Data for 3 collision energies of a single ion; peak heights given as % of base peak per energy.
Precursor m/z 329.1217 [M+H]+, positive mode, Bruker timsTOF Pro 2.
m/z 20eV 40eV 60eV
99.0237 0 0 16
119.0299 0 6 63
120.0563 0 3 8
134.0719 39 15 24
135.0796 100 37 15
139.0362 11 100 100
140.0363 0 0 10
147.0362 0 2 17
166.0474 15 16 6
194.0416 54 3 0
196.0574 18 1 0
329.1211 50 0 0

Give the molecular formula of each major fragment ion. 196.0574 C10H8F2NO+, 194.0416 C10H6F2NO+, 166.0474 C9H6F2N+
What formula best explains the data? C17H14F2N4O
Identify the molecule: 2-(3,4-difluorophenyl)-4-({5H,6H,7H,8H-pyrido[3,4-d]pyrimidin-7-yl}methyl)-1,3-oxazole
Structure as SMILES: C(c1coc(-c2ccc(F)c(F)c2)n1)N1CCc2cncnc2C1
